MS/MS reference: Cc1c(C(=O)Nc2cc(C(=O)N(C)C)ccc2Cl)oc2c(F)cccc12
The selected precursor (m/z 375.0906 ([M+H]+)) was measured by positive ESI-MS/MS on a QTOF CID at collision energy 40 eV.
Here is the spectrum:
m/z=72.044 i=12 id=C3H6NO+ | m/z=91.018 i=5 | m/z=177.035 i=11 id=C10H6FO2+ | m/z=179.985 i=3 | m/z=238.066 i=4 id=C15H9FNO+
m/z=266.062 i=44 id=C16H9FNO2+ | m/z=287.015 i=3 | m/z=294.057 i=100 id=C17H9FNO3+ | m/z=330.033 i=12 id=C17H10ClFNO3+ | m/z=339.114 i=6 id=C19H16FN2O3+
CCS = 191.6
